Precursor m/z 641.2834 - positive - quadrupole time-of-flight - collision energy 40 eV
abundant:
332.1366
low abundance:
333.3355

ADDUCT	[2M+Na]+
FORMULA	C18H19N3O2
PRECURSOR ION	C36H38N6NaO4+
